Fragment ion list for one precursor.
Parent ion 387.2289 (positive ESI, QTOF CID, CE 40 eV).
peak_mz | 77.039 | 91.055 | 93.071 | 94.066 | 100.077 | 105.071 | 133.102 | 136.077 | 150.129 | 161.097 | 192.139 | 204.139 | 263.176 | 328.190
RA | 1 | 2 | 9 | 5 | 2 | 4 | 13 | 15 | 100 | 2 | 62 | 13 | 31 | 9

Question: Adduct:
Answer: [M+H]+
Question: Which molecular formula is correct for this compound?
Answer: C22H30N2O4
Question: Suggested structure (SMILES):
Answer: c1cc(OC)ccc1OCCNC(=O)C12CC3CC(CC(NC(C)=O)(C3)C1)C2
